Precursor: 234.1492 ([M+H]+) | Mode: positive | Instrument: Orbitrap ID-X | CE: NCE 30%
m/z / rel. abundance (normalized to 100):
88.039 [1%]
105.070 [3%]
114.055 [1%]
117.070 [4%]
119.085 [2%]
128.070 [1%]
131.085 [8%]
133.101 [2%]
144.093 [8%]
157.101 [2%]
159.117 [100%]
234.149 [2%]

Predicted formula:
C14H19NO2
Molecular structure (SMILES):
C1CCC(c2cccc(C)c2C)N1CC(=O)O
